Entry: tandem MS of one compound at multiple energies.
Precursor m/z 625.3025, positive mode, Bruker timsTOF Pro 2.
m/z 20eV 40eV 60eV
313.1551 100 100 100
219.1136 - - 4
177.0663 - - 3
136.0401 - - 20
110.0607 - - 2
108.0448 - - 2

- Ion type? [2M+H]+
- Assign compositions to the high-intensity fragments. 313.1551 C18H21N2O3+, 136.0401 C7H6NO2+
- Empirical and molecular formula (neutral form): C18H20N2O3
- Identify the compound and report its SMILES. Cc1cc(C(=O)N2CCC(c3ccc(O)cc3)CC2)cc(O)n1
